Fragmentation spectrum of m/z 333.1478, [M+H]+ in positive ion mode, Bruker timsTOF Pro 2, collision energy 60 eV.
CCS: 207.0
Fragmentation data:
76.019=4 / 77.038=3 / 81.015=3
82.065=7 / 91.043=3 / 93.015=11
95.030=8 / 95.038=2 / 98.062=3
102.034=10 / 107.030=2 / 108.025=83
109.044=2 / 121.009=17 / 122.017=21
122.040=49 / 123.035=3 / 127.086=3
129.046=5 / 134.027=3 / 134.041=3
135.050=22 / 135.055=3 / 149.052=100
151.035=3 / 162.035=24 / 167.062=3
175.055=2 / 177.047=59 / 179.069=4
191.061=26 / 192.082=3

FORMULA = C15H17FN6O2
GROUPS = amide; lactam; benzene ring; piperazine; aryl fluoride
SMILES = Cc1nnnn1-c1ccc(C(=O)N2CC(=O)NCC2(C)C)c(F)c1
NAME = 4-[2-fluoro-4-(5-methyl-1H-1,2,3,4-tetrazol-1-yl)benzoyl]-5,5-dimethylpiperazin-2-one
